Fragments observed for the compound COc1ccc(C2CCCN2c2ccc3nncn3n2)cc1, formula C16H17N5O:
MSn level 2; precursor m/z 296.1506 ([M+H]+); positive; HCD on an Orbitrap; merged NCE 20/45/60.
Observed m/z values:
91.054:144[C7H7+] 107.049:53[C7H7O+] 121.051:822[C5H5N4+] 146.072:98[C10H10O+] 148.062:124[C6H6N5+] 149.069:180[C6H7N5+] 161.096:203[C11H13O+] 188.093:52[C9H10N5+] 296.150:999[C16H18N5O+]
